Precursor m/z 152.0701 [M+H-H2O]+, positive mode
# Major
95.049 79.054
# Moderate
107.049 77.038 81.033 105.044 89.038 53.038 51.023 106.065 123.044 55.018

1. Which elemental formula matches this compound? C8H11NO3
2. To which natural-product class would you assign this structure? Alkaloids; Tyrosine alkaloids
3. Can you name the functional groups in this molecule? phenol, alcohol, primary amine, benzene ring
4. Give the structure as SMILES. C(N)C(O)c1ccc(O)c(O)c1
5. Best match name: norepinephrine
6. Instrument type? Orbitrap ID-X
7. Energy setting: 60% (normalized)
